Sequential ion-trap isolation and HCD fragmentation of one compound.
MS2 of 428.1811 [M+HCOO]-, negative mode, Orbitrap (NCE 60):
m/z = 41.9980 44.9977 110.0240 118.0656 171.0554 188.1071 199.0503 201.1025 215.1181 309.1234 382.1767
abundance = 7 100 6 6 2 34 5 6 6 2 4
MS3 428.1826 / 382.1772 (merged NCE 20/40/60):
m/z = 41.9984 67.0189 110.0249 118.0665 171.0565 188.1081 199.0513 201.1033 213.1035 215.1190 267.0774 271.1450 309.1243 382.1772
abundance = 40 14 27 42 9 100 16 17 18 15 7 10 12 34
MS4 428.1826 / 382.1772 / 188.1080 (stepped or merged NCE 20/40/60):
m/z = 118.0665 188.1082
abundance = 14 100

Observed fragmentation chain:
C22H26N3O6-, minus CH2O2 gives C21H24N3O4-, minus C9H10N2O3 gives C12H14NO-
Question: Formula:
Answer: C21H25N3O4
Question: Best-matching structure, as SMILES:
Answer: CCCC(=O)Nc1ccc2c(c1)CN(C(=O)c1ccco1)C(C(=O)N(C)C)C2
Question: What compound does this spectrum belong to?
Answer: 7-BUTANAMIDO-2-(FURAN-2-CARBONYL)-N,N-DIMETHYL-1,2,3,4-TETRAHYDROISOQUINOLINE-3-CARBOXAMIDE
